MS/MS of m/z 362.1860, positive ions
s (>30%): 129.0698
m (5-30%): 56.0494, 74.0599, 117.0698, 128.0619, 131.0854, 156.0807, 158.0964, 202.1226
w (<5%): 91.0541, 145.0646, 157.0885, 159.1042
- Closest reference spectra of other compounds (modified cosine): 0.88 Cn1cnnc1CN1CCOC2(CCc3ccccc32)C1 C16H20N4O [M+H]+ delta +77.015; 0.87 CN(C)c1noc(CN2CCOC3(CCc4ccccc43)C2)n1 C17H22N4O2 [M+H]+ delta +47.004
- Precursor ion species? [M+H]+
- Formula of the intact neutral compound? C22H23N3O2
- Assign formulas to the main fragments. 202.1226 C13H16NO+, 158.0964 C11H12N+, 156.0807 C11H10N+, 131.0854 C10H11+, 129.0698 C10H9+, 128.0619 C10H8+, 74.0599 C3H8NO+, 56.0494 C3H6N+
- SMILES: c1cccc(C)c1-c1noc(CN2CCOC3(CCc4ccccc43)C2)n1
- Instrument: Orbitrap ID-X
- Which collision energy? NCE 60
